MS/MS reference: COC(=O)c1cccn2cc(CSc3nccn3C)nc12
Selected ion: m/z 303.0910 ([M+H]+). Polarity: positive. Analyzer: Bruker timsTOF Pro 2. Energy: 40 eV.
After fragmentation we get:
83.0610 -- 2 <C4H7N2+>
92.0502 -- 3
104.0499 -- 4
130.0534 -- 11 <C8H6N2+>
131.0246 -- 6 <C7H3N2O+>
131.0610 -- 21 <C8H7N2+>
158.0483 -- 15 <C9H6N2O+>
161.0173 -- 3 <C8H5N2S+>
163.0510 -- 18 <C8H7N2O2+>
189.0122 -- 37 <C9H5N2OS+>
189.0664 -- 100 <C10H9N2O2+>
221.0386 -- 11 <C10H9N2O2S+>
